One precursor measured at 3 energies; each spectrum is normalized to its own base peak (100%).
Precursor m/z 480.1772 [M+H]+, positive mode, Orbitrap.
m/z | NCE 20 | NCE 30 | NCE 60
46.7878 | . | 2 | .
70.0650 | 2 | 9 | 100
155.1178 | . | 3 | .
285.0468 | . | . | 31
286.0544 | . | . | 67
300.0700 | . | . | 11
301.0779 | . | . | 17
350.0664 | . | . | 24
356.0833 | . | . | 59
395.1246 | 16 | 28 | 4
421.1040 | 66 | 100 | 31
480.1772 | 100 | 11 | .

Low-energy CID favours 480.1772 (C23H26ClF3N5O+), whereas high-energy CID favours 70.0650 (C4H8N+).
Which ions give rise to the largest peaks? 421.1040 C20H17ClF3N4O+; 395.1246 C19H19ClF3N4+; 350.0664 C17H12ClF3N3+; 300.0700 C16H12ClFN3+; 286.0544 C15H10ClFN3+; 70.0650 C4H8N+
Assigned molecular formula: C23H25ClF3N5O
Enter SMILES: c1cc2c(cc1Cl)C(=NC1CCN(C(=O)NC(C)C)C1)Nc1cc(F)ccc1N2CC(F)F
Annotated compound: NVS-PAK1-1
